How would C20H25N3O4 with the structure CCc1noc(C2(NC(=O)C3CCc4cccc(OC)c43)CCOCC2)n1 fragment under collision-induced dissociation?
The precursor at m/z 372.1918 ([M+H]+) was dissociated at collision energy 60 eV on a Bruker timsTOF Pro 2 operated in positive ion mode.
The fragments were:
strong (>30%): 91.0548 [C7H7+] 147.0810 [C10H11O+]
medium (5-30%): 100.0762 [C5H10NO+] 107.0497 [C7H7O+] 115.0548 [C9H7+] 117.0705 [C9H9+] 119.0863 [C9H11+] 131.0497 [C9H7O+] 132.0575 [C7H6N3+]
weak (<5%): 103.0546 [C8H7+] 104.0627 [C8H8+] 119.0496 [C8H7O+] 127.0549 [C10H7+] 128.0626 [C10H8+] 129.0703 [C10H9+]
Collision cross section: 184.3
